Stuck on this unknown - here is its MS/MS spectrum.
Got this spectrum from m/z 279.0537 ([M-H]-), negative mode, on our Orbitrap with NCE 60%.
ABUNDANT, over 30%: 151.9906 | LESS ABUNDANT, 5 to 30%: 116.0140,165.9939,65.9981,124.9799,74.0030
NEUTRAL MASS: 280.0615
PRECURSOR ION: C13H12ClN2O3-
FRAGMENTS: 165.9939 C7H3ClN2O-; 151.9906 C7H3ClNO-; 116.0140 C7H2NO-
FORMULA: C13H13ClN2O3
RDBE: 8
GROUPS: carboxylic acid; benzene ring; piperidine; aryl chloride
SMILES: C1CN(c2noc3ccc(Cl)cc23)CCC1C(=O)O
